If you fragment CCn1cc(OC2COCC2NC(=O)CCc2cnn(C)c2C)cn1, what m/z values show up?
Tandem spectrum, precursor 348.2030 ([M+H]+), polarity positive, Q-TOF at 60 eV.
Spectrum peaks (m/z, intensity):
82.0656 7 C5H8N+
97.0765 5 C5H9N2+
109.0764 100 C6H9N2+
113.0715 9 C5H9N2O+
123.0921 26 C7H11N2+
151.0872 5 C8H11N2O+
CCS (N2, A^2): 177.8
